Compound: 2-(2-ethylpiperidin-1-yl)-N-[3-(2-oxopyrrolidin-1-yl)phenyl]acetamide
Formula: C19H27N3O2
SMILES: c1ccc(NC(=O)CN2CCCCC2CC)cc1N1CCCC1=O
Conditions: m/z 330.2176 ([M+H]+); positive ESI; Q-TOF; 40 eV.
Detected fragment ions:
# STRONG [over 30%]
126.1282 [C8H16N+]
# MEDIUM [5 to 30%]
84.0813 [C5H10N+], 98.0968 [C6H12N+], 177.1031 [C10H13N2O+]
# WEAK [up to 5%]
95.0859 [C7H11+]
Ion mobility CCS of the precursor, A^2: 179.6
